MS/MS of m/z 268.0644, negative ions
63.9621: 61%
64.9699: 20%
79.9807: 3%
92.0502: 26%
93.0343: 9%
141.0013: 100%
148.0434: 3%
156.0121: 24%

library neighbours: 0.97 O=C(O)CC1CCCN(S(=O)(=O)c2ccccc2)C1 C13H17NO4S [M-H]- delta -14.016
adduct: [M-H]-
candidate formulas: C10H17F2NOS2 (-1.1 ppm), C12H15NO4S (-1.9 ppm), C10H9F2N5O2 (-2.8 ppm), C11H13FN3O2P (-4.7 ppm); 9 CHNOPSFCl formulas within 5 ppm
formula: C12H15NO4S
smiles: O=C(O)C1CCN(S(=O)(=O)c2ccccc2)CC1
instrument: Orbitrap ID-X
collision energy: 60% (normalized)
